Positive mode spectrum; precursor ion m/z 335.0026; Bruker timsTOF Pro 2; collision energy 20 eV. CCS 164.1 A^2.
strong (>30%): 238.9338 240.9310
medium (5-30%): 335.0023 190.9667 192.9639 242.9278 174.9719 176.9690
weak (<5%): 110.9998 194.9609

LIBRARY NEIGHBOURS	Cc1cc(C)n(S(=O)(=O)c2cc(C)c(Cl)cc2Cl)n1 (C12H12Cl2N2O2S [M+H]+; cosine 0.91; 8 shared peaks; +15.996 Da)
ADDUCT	[M+H]+
NEUTRAL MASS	333.9946
FORMULA	C12H12Cl2N2O3S
PRECURSOR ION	C12H13Cl2N2O3S+
SMILES	COc1c(S(=O)(=O)n2nc(C)cc2C)ccc(Cl)c1Cl
